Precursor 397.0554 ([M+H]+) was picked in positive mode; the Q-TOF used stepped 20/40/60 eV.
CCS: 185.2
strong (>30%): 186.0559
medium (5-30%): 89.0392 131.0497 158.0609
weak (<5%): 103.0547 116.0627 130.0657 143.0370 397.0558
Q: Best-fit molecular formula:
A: C20H17BrN2O2
Q: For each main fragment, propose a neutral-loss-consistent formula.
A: 186.0559 C11H8NO2+, 158.0609 C10H8NO+, 89.0392 C7H5+
Q: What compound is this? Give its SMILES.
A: Cn1cc(C(=O)NC2CC2c2ccccc2Br)c2ccccc2c1=O
